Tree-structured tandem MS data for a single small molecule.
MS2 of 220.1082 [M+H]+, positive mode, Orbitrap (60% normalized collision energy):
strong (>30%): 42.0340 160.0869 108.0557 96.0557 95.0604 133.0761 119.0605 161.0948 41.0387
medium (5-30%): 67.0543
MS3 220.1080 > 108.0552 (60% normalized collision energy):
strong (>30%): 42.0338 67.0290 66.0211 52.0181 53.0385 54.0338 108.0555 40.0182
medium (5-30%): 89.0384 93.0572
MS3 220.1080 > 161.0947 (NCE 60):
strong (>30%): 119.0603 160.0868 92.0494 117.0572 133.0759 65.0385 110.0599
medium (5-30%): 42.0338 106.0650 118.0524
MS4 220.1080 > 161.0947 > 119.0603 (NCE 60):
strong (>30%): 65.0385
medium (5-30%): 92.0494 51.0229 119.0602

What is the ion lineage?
C11H14N3O2+ -(C2H3O2)-> C9H11N3+ -(C2H4N)-> C7H7N2+
{"formula": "C11H13N3O2", "smiles": "c1(-n2c(C)cc(C(=O)O)c2C)cnn(C)c1"}
